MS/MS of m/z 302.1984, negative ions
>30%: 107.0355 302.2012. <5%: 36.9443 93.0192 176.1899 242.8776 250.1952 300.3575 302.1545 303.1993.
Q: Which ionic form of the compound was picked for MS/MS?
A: [M-H]-
Q: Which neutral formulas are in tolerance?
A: C16H25N5O (-0.8 ppm), C13H26FN5O2 (-4.5 ppm), C15H30ClN3O (-6.8 ppm); 8 CHNOPSFCl formulas within 10 ppm
Q: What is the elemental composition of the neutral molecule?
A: C16H25N5O
Q: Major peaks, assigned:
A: 107.0355 C4H3N4-, 93.0192 C3HN4-
Q: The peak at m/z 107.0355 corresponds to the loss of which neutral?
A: C12H21NO
Q: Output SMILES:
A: CCC(C)(C)C1CCC(NC(=O)Cn2cnc(C#N)n2)CC1
Q: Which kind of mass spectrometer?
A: Bruker timsTOF Pro 2
Q: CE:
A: 20 eV
Q: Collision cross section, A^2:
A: 186.6
